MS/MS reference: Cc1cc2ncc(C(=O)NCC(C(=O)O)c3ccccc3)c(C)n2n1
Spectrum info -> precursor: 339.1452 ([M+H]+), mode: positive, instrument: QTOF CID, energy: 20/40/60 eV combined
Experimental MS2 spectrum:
m/z 78.035 (I 0.046);
m/z 103.055 (I 0.041) "C8H7+";
m/z 105.046 (I 0.060);
m/z 108.056 (I 0.026);
m/z 119.061 (I 0.160);
m/z 146.072 (I 0.281) "C8H8N3+";
m/z 164.082 (I 0.038);
m/z 166.087 (I 0.069) "C9H12NO2+";
m/z 174.067 (I 1.000) "C9H8N3O+";
m/z 203.093 (I 0.048) "C10H11N4O+";
m/z 339.146 (I 0.692) "C18H19N4O3+"
Collision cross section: 184.3
